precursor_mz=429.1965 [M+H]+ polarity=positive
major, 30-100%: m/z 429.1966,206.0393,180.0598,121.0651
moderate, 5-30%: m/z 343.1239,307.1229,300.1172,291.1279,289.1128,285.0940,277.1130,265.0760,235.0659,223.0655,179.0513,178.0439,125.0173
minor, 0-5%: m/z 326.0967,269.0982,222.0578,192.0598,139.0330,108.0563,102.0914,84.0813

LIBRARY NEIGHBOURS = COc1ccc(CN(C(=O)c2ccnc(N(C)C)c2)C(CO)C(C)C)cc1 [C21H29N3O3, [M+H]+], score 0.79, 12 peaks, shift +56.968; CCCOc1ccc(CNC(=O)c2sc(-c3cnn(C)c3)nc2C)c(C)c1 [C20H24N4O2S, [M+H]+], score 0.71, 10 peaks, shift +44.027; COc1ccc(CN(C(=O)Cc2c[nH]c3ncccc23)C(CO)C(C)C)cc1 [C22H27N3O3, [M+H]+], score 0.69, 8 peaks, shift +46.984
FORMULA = C22H28N4O3S
FRAGMENTS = 289.1128 C14H17N4OS+; 277.1130 C13H17N4OS+; 206.0393 C9H8N3OS+; 180.0598 C8H10N3S+; 121.0651 C8H9O+
GROUPS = amide, alcohol, methoxy, benzene ring, pyrazole, thiazole
SMILES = COc1ccc(CN(C(=O)c2sc(-c3cnn(C)c3)nc2C)C(CO)C(C)C)cc1
INSTRUMENT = Bruker timsTOF Pro 2
COLLISION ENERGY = 40 eV
CCS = 206.0
